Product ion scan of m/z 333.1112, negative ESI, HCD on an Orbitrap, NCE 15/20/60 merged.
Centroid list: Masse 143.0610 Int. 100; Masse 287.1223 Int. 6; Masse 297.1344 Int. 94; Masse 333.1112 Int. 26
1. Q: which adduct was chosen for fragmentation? [M+Cl]-
2. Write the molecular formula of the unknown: C16H18N4O2
3. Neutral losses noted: ClH (hydrogen chloride) to 297.1344
4. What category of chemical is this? Carboxylic acids and derivatives / Amino acids, peptides, and analogues
5. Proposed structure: O=C(NCC(=O)N1CCCC1)Nc1ccc2cnccc2c1
